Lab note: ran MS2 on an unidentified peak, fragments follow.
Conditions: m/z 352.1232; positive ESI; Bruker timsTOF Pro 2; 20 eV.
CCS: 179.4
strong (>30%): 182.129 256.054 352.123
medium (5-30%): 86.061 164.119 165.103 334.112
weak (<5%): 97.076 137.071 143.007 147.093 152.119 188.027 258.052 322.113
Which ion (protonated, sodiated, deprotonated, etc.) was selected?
[M+H]+
Molecular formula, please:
C17H19ClFN3O2
Structure, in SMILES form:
Cc1nn(C)cc1C1OCCC1NC(=O)Cc1c(F)cccc1Cl
